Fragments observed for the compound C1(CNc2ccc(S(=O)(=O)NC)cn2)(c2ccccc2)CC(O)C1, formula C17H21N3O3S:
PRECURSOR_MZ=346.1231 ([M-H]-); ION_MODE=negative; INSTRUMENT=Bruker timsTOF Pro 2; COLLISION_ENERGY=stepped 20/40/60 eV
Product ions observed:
ProductMz	RelativeIntensity (%)
64.9705	2
92.0384	6
93.0464	23
93.9967	4
105.0460	5
108.0324	3
129.0708	12
134.0729	13
147.0817	8
155.9997	6
169.0084	3
185.0391	3
186.0344	68
198.0342	80
209.1089	2
302.0978	9
318.1279	5
346.1232	100
